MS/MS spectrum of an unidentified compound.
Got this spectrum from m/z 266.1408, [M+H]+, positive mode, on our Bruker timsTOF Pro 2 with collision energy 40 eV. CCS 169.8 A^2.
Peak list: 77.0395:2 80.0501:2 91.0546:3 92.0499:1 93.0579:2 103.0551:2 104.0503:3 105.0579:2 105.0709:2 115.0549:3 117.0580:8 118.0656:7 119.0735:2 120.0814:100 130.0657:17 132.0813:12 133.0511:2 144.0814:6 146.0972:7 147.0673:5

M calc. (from [M+H]+): 266.1408 - 1.0073 = 265.1335 Da
For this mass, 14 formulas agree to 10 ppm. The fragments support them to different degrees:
C12H16FN5O -1.4 ppm, 99%
C15H15N5 +2.9 ppm, 99%
C14H20ClN3 -4.0 ppm, 95%
C14H19NO4 +8.0 ppm, 95%
C12H19N5S -9.8 ppm, 99%
Tie-break: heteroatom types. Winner C15H15N5 (+2.9 ppm, RDBE 11); runner-up C12H19N5S needs more element kinds.
Here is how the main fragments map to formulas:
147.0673 C7H7N4+, loss of C8H9N
146.0972 C10H12N+, loss of C5H4N4
144.0814 C10H10N+, loss of C5H6N4
132.0813 C9H10N+, loss of C6H6N4
130.0657 C9H8N+, loss of C6H8N4
120.0814 C8H10N+, loss of C7H6N4
118.0656 C8H8N+, loss of C7H8N4
117.0580 C8H7N+, loss of C7H9N4
115.0549 C9H7+, loss of C6H9N5
The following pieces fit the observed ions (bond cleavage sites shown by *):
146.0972 *CCCC(C*)c1ccncc1
144.0814 *CCCC(C*)c1ccncc1
Correct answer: N#Cc1cc(N2CCCC(c3ccncc3)C2)ncn1 with formula C15H15N5
